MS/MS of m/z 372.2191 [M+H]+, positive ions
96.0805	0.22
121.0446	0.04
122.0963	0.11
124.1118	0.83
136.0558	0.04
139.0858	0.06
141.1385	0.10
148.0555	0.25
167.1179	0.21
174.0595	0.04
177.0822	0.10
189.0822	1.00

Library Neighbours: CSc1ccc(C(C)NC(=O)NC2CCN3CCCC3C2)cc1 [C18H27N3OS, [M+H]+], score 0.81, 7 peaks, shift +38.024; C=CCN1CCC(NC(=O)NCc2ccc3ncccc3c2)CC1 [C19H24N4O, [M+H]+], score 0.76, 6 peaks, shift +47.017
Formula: C20H26FN5O
Precursor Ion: C20H27FN5O+
Groups: tertiary amine; urea; benzene ring; piperidine; pyrrolidine; pyrazole; aryl fluoride
Smiles: Cc1nn(-c2ccc(F)cc2)cc1CNC(=O)NC1CCN2CCCCC12
Instrument: Orbitrap ID-X
Collision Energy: NCE 60
